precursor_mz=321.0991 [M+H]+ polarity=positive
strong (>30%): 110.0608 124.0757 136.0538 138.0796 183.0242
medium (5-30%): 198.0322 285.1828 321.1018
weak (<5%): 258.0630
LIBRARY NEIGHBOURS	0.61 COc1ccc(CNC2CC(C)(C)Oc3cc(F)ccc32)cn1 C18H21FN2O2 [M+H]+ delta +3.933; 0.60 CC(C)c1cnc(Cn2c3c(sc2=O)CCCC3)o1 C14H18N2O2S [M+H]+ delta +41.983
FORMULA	C16H17ClN2O3
FRAGMENTS	198.0322 C9H9ClNO2+, 138.0796 C7H10N2O+, 124.0757 C7H10NO+, 110.0608 C6H8NO+
SMILES	COc1ccc(CNCc2cc(Cl)c3c(c2)OCCO3)cn1
INSTRUMENT	Bruker timsTOF Pro 2
COLLISION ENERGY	stepped 20/40/60 eV
CCS	242.2
